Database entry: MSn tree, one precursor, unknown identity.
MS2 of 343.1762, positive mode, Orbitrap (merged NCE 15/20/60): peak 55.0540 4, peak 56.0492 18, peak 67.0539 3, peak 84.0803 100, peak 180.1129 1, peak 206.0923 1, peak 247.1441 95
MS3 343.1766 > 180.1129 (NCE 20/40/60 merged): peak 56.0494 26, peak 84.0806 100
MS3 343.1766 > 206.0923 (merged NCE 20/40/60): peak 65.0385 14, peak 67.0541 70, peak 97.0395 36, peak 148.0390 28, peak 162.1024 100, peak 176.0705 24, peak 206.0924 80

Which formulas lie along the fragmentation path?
C18H23N4O3+ -(C9H9NO2)-> C9H14N3O+
C18H23N4O3+ -(C8H11NO)-> C10H12N3O2+
{"adduct": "[M+H]+", "formula": "C18H22N4O3", "smiles": "CCOc1ccc(NC(=O)N2CCCC(Oc3ncccn3)C2)cc1"}
